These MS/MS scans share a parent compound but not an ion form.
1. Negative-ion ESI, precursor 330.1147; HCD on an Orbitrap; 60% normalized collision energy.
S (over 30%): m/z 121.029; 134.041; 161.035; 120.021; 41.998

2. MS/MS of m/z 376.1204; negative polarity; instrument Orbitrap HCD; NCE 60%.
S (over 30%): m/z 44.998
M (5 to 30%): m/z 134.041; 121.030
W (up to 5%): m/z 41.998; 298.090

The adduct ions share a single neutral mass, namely 331.1220 from 330.1147 as [M-H]-; 331.1222 from 376.1204 as [M+HCOO]-.
formula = C18H18FNO4
fragments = from the [M-H]- precursor, 134.041 C8H5FN-, 121.029 C7H5O2-, 120.021 C7H4O2-, 41.998 CNO-
smiles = COC(=O)c1ccc(C(=O)NCC(OC)c2cccc(F)c2)cc1
